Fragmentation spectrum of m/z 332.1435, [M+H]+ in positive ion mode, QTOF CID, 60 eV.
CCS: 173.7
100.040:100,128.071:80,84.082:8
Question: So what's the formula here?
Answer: C17H21N3O2S
Question: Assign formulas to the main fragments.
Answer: 128.071 C6H10NO2+; 100.040 C4H6NO2+; 84.082 C5H10N+
Question: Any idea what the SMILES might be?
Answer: O=C1OCCN1CCCN1CCCC1c1nc2ccccc2s1
